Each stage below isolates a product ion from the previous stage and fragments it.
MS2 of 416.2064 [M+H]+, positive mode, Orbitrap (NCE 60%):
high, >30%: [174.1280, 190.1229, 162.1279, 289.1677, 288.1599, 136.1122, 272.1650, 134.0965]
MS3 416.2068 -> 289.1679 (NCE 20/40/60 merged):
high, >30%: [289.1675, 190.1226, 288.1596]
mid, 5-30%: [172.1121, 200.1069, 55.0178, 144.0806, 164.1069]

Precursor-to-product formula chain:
C23H30NO6+ -(C6H7O3)-> C17H23NO3+
Top-ranked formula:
C23H29NO6
Compound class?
Azepanes
SMILES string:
COC1=C(C)C(=O)OC12C(=O)C(C)=C1CCCCN3C(C4CC(C)C(=O)O4)CCC132
Title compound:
Protostemotinine
It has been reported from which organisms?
Stemona japonica, Stemona sessilifolia and others
